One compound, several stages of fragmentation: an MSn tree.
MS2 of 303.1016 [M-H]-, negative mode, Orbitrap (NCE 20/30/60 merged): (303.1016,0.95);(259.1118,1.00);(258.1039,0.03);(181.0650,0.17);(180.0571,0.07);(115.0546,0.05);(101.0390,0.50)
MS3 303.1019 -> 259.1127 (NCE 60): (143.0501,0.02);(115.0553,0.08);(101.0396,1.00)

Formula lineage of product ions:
C20H15O3- -(CO2)-> C19H15O-
1. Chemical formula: C20H16O3
2. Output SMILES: O=c1oc2c(c(O)c1Cc1ccccc1)-c1ccccc1CC2
